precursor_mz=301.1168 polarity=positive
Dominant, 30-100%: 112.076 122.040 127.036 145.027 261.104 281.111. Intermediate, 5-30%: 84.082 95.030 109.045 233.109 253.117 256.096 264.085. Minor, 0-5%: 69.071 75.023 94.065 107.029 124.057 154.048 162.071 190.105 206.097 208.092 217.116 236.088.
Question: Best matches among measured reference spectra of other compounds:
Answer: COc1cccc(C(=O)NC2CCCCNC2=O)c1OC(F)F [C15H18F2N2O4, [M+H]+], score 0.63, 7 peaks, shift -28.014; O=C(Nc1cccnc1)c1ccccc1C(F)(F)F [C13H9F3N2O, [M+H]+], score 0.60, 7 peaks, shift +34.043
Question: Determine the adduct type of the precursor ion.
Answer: [M+H]+
Question: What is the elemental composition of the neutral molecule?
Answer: C14H15F3N2O2
Question: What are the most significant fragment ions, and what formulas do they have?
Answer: 281.111 C14H15F2N2O2+, 261.104 C14H14FN2O2+, 233.109 C13H14FN2O+, 145.027 C7H4F3+, 112.076 C6H10NO+
Question: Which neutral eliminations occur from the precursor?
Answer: FH (hydrogen fluoride) to 281.111
Question: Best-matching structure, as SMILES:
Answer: NC(=O)C1CCCN(C(=O)C(F)(F)c2ccc(F)cc2)C1
Question: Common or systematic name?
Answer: 1-[2,2-difluoro-2-(4-fluorophenyl)acetyl]piperidine-3-carboxamide
Question: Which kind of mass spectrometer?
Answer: Bruker timsTOF Pro 2
Question: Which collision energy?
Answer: stepped 20/40/60 eV
Question: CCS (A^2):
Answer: 231.7
